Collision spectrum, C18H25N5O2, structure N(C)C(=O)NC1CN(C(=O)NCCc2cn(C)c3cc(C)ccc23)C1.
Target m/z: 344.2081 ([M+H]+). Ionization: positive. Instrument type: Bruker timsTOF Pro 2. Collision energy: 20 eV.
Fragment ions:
         m/e    INTENSITY          ion
======================================
    344.2085           20  C18H26N5O2+
    215.1184            4   C13H15N2O+
    172.1127           43     C12H14N+
    156.0774           94   C6H10N3O2+
    130.0980          100    C5H12N3O+
    113.0718           16     C5H9N2O+
CCS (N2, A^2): 180.8
